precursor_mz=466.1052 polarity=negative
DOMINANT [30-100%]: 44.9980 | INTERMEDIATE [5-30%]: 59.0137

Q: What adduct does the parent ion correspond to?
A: [M+HCOO]-
Q: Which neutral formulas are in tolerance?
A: C13H26F2N3O4PS2 (-0.1 ppm), C20H18F3N3O2S (-0.4 ppm), C14H18ClF2N7O4 (-1.6 ppm), C13H24FNO11S (+3.8 ppm); 110 CHNOPSFCl formulas within 5 ppm
Q: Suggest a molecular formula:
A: C20H18F3N3O2S
Q: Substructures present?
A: sulfonamide; benzene ring; pyrazole; trifluoromethyl
Q: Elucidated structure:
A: Cn1cc(S(=O)(=O)N2Cc3ccccc3C(c3ccccc3)C2)c(C(F)(F)F)n1
Q: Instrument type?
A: Orbitrap ID-X
Q: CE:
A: NCE 60%
